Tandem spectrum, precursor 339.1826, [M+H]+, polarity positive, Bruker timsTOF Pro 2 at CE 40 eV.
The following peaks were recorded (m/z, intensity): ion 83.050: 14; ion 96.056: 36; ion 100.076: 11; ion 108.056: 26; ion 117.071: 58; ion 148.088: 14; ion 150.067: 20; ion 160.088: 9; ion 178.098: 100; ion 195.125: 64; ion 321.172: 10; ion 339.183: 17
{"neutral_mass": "338.1743", "precursor_ion": "C19H23N4O2+", "formula": "C19H22N4O2", "groups": "amide; aniline nitrogen; benzene ring; pyrimidine", "smiles": "O=C(NC1CCOCC1Nc1ccncn1)C1Cc2ccccc2C1"}
